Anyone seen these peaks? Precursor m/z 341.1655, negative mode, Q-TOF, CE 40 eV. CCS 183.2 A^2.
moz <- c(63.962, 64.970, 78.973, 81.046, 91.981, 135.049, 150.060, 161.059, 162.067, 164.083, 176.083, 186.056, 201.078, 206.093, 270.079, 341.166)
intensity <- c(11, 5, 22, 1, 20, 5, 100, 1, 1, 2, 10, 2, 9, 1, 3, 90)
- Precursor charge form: [M-H]-
- So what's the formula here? C15H26N4O3S
- Fragment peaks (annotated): 176.083 C9H10N3O-, 150.060 C5H12NO2S-, 91.981 CH2NO2S-, 78.973 HNO2S-, 63.962 O2S-
- double_bond_equivalents: 5
- What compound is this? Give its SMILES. CN1C(=O)CC(CNS(=O)(=O)CC(C)(C)C)C1c1nccn1C
